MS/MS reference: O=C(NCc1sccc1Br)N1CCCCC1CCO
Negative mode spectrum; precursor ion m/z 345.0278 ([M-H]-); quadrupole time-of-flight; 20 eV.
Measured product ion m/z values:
78.919 11
110.097 3
154.087 7
160.906 56
265.104 15
345.029 100
